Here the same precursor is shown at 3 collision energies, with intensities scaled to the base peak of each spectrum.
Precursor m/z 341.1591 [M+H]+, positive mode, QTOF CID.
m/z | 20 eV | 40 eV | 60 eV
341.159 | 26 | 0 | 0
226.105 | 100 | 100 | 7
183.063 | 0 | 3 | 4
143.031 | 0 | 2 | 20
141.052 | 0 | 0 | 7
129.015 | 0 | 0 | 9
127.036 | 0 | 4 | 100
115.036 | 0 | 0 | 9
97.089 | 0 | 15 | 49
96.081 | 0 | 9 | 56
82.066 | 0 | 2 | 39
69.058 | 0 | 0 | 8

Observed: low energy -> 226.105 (C12H14F2NO+) base peak; high energy -> 127.036 (C7H5F2+) base peak.
Q: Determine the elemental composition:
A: C16H19F3N4O
Q: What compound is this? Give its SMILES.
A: FCCn1ncnc1CN1CCC(Oc2ccc(F)cc2F)CC1
